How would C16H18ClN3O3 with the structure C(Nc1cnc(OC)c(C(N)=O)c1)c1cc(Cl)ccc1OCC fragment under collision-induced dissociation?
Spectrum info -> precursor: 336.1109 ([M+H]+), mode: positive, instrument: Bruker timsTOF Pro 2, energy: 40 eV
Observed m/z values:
mz_array = [259.028,180.077,169.042,153.066,152.083,141.047,141.011,134.073,133.065,125.071,125.016,105.070];
intensity_array = [15.2,100.0,40.5,11.4,23.7,19.0,35.4,15.4,10.9,10.2,47.9,28.4];
ion = ["C13H8ClN2O2+","C8H10N3O2+","C9H10ClO+","C7H9N2O2+","C7H10N3O+","C8H10Cl+","C7H6ClO+","","C9H9O+","C6H9N2O+","C7H6Cl+","C8H9+"]
CCS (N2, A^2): 176.8
